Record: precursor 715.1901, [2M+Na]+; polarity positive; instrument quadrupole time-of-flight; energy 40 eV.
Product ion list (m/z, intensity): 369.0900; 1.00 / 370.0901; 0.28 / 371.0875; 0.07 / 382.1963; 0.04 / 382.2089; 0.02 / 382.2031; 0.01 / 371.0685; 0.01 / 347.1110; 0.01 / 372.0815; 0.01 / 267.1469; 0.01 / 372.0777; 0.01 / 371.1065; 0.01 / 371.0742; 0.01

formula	C18H14N6S
precursor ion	C36H28N12NaS2+
fragments	369.0900 C18H14N6NaS+
